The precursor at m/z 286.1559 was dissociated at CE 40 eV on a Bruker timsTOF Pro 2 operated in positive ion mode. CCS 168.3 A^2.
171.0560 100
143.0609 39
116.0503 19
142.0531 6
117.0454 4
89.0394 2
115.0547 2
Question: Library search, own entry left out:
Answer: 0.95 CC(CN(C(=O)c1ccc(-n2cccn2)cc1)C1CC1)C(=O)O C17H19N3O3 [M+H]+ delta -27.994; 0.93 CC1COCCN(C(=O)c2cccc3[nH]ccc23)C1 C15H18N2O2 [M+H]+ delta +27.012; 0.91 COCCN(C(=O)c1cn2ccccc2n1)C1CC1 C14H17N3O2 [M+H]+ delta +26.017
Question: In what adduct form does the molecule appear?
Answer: [M+H]+
Question: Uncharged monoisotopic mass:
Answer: 285.1477
Question: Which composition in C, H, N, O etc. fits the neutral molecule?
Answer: C16H19N3O2
Question: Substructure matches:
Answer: amide; benzene ring; pyrazole
Question: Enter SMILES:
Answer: CC1COCCN(C(=O)c2ccc(-n3cccn3)cc2)C1
